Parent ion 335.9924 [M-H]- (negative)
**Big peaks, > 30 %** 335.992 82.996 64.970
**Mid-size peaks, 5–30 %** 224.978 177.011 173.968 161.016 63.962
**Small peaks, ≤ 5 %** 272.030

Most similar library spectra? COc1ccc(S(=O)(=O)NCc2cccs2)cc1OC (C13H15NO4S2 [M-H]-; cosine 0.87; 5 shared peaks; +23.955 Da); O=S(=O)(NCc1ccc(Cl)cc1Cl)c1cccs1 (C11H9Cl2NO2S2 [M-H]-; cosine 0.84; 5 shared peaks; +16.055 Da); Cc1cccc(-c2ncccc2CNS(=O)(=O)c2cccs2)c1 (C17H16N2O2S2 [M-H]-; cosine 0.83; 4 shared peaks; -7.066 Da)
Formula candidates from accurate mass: C15H12ClNO2S2 (-0.4 ppm), C11H2F3N7OS (+0.9 ppm), C7H7F4N3O6S (+1.5 ppm), C12H7N3O7S (-2.4 ppm), C8H9ClF4N3O3P (-2.8 ppm); 53 CHNOPSFCl formulas within 5 ppm
What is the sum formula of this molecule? C15H12ClNO2S2
Structure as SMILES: O=S(=O)(NCc1cccs1)c1ccc(Cl)c2ccccc12
Which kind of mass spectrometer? Orbitrap ID-X, MSn scans merged into one pseudo-MS2
Collision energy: NCE 20/40/45/60 merged
